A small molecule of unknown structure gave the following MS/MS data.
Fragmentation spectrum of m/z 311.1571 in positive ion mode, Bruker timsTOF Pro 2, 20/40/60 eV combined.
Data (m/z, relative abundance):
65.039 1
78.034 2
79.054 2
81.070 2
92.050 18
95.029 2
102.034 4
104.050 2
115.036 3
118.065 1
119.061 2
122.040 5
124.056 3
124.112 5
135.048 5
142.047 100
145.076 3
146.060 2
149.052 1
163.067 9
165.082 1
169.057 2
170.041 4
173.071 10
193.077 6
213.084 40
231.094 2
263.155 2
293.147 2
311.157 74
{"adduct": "[M+H]+", "formula": "C16H20F2N2O2", "groups": "amide; pyridine; morpholine", "name": "2,2-difluoro-2-(3-methylpyridin-2-yl)-1-(octahydro-2H-1,4-benzoxazin-4-yl)ethan-1-one", "smiles": "Cc1cccnc1C(F)(F)C(=O)N1CCOC2CCCCC21"}
